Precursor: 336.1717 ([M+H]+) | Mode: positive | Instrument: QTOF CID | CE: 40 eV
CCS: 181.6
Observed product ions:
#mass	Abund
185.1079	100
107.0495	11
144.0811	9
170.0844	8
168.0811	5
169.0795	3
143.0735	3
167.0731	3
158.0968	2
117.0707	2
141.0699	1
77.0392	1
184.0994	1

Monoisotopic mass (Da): 335.1634
What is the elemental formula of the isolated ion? C20H22N3O2+
Base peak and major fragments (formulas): 185.1079 C12H13N2+, 170.0844 C11H10N2+, 107.0495 C7H7O+
Assignment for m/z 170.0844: C11H10N2+
m/z 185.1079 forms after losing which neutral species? C8H9NO2
Which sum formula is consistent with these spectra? C20H21N3O2
Degrees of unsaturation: 12
List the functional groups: amide, phenol, benzene ring, pyrazole
Q: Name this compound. N-{[2-(3,5-dimethyl-1H-pyrazol-1-yl)phenyl]methyl}-2-(3-hydroxyphenyl)acetamide
Deduced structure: Cc1cc(C)n(-c2ccccc2CNC(=O)Cc2cccc(O)c2)n1
